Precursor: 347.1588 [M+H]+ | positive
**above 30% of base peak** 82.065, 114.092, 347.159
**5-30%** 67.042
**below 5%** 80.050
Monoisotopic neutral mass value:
346.1504
Formula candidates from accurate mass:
C16H21F3N2O3 (+3.2 ppm), C16H24F2N2O2S (-3.3 ppm), C11H28ClN4O4P (-6.2 ppm), C19H20F2N2O2 (+6.5 ppm); 66 CHNOPSFCl formulas within 10 ppm
Chemical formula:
C16H21F3N2O3
Functional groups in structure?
amide; methoxy; tertiary amine; benzene ring; pyrrolidine; trifluoromethyl
What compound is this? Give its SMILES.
COC1CC(C(=O)NCCOc2cccc(C(F)(F)F)c2)N(C)C1
Instrument:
Bruker timsTOF Pro 2
CE:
20/40/60 eV combined
CCS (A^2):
176.8
